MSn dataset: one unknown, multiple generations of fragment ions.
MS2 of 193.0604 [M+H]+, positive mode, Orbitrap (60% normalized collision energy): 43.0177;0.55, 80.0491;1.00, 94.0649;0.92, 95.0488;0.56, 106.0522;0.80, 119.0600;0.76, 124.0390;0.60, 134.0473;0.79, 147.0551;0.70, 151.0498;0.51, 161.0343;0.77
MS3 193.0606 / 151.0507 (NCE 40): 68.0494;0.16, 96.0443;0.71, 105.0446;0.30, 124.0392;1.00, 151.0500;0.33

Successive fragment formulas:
C9H9N2O3+, minus C2H2O gives C7H7N2O2+
From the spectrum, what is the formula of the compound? C9H8N2O3. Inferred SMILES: Cn1c(=O)[nH]c2ccc(C(=O)O)cc21.
